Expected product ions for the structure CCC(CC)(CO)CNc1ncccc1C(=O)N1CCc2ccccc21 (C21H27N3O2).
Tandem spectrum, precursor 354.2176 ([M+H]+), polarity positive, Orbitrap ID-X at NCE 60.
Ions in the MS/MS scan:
mz,intensity,formula
123.0550,999,C6H7N2O+
55.0540,619,C4H7+
135.0550,499,C7H7N2O+
121.0393,220,C6H5N2O+
205.1333,218,C12H17N2O+
83.0851,109,C6H11+
108.0440,89,C6H6NO+
175.0869,58,C10H11N2O+
163.0856,52,
93.0444,51,C5H5N2+
67.0541,50,C5H7+
124.0390,47,
95.0852,42,C7H11+
